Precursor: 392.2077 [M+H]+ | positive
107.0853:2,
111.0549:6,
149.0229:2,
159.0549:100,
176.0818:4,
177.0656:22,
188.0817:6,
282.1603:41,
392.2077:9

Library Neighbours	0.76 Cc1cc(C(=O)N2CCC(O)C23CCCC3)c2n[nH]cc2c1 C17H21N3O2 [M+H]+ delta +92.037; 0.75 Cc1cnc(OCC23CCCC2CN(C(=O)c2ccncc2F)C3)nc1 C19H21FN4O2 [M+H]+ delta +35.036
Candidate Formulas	C22H25N5O2 (-1.0 ppm), C19H31F2NO3S (+2.9 ppm), C18H34Cl2F3N (-4.1 ppm); 31 CHNOPSFCl formulas within 5 ppm
Formula	C22H25N5O2
Smiles	Cn1nc(C(=O)N2CC3CCCC3(COc3ncc(C)cn3)C2)c2ccccc21
Instrument	Orbitrap ID-X
Collision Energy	merged NCE 20/30/60
